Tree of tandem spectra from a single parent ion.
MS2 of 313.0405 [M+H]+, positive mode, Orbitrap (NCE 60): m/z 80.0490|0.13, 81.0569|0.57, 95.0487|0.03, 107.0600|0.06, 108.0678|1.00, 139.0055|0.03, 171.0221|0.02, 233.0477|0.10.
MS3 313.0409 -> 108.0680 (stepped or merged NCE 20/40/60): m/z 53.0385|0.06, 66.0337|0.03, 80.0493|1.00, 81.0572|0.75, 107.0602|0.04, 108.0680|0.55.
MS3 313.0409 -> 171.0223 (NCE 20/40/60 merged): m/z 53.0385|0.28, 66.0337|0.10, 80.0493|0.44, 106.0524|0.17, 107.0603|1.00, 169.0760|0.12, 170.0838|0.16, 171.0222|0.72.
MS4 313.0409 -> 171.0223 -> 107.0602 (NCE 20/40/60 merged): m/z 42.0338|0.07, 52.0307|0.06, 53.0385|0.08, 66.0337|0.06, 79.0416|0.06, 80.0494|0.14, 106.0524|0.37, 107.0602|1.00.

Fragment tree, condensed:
C13H14ClN2O3S+ -(C7H6ClO3S)-> C6H8N2+
C13H14ClN2O3S+ -(C7H7ClO)-> C6H7N2O2S+ -(O2S)-> C6H7N2+
What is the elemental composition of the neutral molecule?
C13H13ClN2O3S
Please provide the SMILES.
COc1ccc(Cl)cc1S(=O)(=O)Nc1ccnc(C)c1
